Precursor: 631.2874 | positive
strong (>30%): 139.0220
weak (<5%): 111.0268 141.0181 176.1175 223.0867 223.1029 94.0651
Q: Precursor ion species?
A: [2M+H]+
Q: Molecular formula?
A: C17H21N3OS
Q: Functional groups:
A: amide, tertiary amine, pyridine, piperazine, thiophene
Q: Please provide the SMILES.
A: Cc1cc(C(=O)N2CCN(Cc3cccnc3)CC2)c(C)s1
Q: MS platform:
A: Bruker timsTOF Pro 2
Q: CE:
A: 60 eV
Q: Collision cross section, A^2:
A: 262.0
